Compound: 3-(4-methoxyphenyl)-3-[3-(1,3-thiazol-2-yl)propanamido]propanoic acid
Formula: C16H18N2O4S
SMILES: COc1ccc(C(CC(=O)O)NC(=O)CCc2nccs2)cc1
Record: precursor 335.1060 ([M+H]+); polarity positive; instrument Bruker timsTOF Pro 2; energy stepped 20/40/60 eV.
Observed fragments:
(77.039,9) / (94.041,17) / (109.065,36) / (112.022,12) / (137.060,100) / (140.017,48) / (157.043,24) / (179.071,63)
Collision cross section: 182.0
